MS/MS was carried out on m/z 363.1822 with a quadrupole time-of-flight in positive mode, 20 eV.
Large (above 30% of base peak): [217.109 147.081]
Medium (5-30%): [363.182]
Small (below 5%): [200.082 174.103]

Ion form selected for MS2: [M+H]+. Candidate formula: C21H22N4O2. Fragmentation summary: 217.109 C11H13N4O+; 147.081 C10H11O+. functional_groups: amide, methoxy, benzene ring, pyridine, pyrazole. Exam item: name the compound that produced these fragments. 5-ethyl-N-(4-methoxy-2,3-dihydro-1H-inden-1-yl)-1-(pyridin-2-yl)-1H-pyrazole-4-carboxamide. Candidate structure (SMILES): CCc1c(C(=O)NC2CCc3c(OC)cccc32)cnn1-c1ccccn1.
